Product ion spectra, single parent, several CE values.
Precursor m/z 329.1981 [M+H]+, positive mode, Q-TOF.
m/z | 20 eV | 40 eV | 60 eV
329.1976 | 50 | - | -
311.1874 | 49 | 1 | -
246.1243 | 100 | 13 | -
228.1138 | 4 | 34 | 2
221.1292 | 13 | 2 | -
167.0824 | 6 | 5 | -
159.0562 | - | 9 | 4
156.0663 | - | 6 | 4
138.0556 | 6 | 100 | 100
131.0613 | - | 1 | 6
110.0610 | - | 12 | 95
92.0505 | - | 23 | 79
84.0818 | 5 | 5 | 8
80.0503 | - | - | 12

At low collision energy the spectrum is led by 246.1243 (C13H16N3O2+); at high energy, 138.0556 (C7H8NO2+) takes over.
Q: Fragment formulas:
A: 311.1874 C18H23N4O+, 246.1243 C13H16N3O2+, 228.1138 C13H14N3O+, 221.1292 C12H17N2O2+, 138.0556 C7H8NO2+, 110.0610 C6H8NO+, 92.0505 C6H6N+, 80.0503 C5H6N+
Q: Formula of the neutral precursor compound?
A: C18H24N4O2
Q: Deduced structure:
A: CCCc1nc(C(=O)N(Cc2ccccn2)C2CCNCC2)co1
